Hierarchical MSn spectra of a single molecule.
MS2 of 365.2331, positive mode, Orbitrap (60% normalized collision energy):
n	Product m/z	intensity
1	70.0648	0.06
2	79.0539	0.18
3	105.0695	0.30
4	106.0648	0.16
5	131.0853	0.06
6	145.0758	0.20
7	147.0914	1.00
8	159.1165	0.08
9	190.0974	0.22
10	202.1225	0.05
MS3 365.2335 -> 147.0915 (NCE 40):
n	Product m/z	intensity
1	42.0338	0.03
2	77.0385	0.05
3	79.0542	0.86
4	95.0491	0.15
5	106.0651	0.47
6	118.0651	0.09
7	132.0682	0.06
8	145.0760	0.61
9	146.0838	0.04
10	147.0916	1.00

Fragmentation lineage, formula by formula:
C22H29N4O+ -(C13H18N2O)-> C9H11N2+
{"adduct": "[M+H]+", "formula": "C22H28N4O", "smiles": "c1cc(C)ccc1CC1CCCN1C(=O)NC1CCCc2nc(C)ncc21"}
